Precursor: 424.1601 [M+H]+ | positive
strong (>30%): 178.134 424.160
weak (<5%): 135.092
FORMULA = C22H22FN5OS
FRAGMENTS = 178.134 C10H16N3+; 135.092 C8H11N2+
GROUPS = tertiary amine; benzene ring; piperidine; thiophene; pyrazole; pyrimidine; aryl fluoride
SMILES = c1(CN2CCC(c3cn[nH]c3C)CC2)nc2cc(-c3ccc(F)cc3)sc2c(=O)[nH]1
INSTRUMENT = Orbitrap ID-X
COLLISION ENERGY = 20% (normalized)
